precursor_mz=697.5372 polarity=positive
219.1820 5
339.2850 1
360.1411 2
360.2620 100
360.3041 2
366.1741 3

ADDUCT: [2M+Na]+
FORMULA: C19H35N3O2
INSTRUMENT: Bruker timsTOF Pro 2
COLLISION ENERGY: 40 eV
CCS: 265.0
